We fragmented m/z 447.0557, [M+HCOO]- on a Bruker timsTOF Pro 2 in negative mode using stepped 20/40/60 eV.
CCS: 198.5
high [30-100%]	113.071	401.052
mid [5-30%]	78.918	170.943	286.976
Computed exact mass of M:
402.0579
Report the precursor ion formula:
C20H20BrN2O5-
Formula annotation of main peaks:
401.052 C19H18BrN2O3-; 170.943 C6H4BrO-; 113.071 C5H9N2O-; 78.918 Br-
Which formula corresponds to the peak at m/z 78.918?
Br-
Which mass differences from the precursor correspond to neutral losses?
CH2O2 (formic acid from the adduct) to 401.052
Which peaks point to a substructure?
78.918 = bromide
Best-fit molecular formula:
C19H19BrN2O3
Sum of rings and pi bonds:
11
Functional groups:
amide, benzene ring, pyrrolidine, aryl bromide
Best-matching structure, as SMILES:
NC(=O)C1CCN(C(=O)C(Oc2cccc(Br)c2)c2ccccc2)C1
